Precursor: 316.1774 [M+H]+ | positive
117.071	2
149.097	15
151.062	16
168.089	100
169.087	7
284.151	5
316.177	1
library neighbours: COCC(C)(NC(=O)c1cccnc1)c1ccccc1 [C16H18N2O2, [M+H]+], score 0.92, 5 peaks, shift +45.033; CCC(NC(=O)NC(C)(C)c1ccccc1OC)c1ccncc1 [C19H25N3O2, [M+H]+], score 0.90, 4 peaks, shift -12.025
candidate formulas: C16H21N5O2 (+1.9 ppm), C15H26ClN3O2 (-3.9 ppm), C15H25NO6 (+6.1 ppm), C12H27ClFN3O3 (-7.5 ppm), C11H19F2N9 (-9.6 ppm); 24 CHNOPSFCl formulas within 10 ppm
formula: C16H21N5O2
fragments: 284.151 C15H18N5O+; 168.089 C6H10N5O+; 151.062 C6H7N4O+; 149.097 C10H13O+
neutral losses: CH4O (methanol) to 284.151
smiles: COCC(C)(NC(=O)c1nc2n(n1)CCCN2)c1ccccc1
instrument: Bruker timsTOF Pro 2
collision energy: 20 eV
ccs: 177.0
